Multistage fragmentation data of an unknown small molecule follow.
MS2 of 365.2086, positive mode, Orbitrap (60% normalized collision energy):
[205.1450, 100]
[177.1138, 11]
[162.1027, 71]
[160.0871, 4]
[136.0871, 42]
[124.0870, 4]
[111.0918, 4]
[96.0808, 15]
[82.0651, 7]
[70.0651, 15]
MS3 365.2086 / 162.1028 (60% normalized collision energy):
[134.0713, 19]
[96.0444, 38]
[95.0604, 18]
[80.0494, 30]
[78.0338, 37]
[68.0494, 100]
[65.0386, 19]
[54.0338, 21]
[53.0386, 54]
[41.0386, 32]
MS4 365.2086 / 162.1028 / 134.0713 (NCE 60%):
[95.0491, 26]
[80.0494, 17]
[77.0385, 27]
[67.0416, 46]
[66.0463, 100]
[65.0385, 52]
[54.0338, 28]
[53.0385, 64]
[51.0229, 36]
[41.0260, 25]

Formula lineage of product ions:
C20H25N6O+, minus C11H13N3O gives C9H12N3+, minus C2H4 gives C7H8N3+
Precursor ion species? [M+H]+. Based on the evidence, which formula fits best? C20H24N6O. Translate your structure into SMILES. c1ccc(-c2noc(CCN3CCCC(c4n[nH]c(C5CC5)n4)C3)n2)cc1.
